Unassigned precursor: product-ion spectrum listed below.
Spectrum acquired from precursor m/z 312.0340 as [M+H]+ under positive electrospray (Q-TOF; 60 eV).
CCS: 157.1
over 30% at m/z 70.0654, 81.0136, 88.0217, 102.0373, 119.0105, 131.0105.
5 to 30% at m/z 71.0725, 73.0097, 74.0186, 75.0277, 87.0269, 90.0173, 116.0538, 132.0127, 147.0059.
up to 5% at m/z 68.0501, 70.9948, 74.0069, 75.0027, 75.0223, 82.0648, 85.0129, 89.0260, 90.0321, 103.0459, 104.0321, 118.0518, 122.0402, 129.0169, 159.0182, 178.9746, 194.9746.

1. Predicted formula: C11H12F3NO2S2
2. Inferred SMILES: CC1CN(S(=O)(=O)c2cc(F)c(F)cc2F)CCS1
